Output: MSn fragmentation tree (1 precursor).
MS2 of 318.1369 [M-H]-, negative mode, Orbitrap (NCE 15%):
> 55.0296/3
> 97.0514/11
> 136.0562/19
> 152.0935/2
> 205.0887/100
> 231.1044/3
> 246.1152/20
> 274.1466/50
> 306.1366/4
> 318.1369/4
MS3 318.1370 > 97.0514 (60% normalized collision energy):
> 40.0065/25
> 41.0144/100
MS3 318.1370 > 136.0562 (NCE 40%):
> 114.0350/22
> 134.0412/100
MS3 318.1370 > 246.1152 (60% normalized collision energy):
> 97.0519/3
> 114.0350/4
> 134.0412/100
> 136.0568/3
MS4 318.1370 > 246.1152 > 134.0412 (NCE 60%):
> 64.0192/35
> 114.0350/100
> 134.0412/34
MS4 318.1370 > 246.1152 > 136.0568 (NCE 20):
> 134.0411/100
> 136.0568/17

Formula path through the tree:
C15H17FN5O2- -(C12H12FNO2)-> C3H5N4-
C15H17FN5O2- -(C7H10N4O2)-> C8H7FN-
C15H17FN5O2- -(C3H4O2)-> C12H13FN5- -(C4H8N4)-> C8H5FN-
C15H17FN5O2- -(C3H4O2)-> C12H13FN5- -(C4H6N4)-> C8H7FN-
Question: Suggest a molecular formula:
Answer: C15H18FN5O2
Question: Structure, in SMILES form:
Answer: Cn1cnnc1N1CCN(C(C(=O)O)c2ccc(F)cc2)CC1
